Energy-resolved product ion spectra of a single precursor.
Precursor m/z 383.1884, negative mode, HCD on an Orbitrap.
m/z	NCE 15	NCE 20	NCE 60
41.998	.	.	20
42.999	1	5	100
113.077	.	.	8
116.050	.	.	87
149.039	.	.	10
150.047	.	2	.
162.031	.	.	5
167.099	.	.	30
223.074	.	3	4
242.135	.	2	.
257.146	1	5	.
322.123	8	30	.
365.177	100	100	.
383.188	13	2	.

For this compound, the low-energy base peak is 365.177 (C19H22BN4O3-) and the high-energy base peak is 42.999 (BO2-).
Q: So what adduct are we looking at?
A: [M-H]-
Q: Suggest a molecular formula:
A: C19H25BN4O4
Q: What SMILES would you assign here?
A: C(Cc1ccccc1)(NC(=O)c1cnccn1)C(=O)NC(CC(C)C)B(O)O
Q: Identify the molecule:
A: Bortezomib
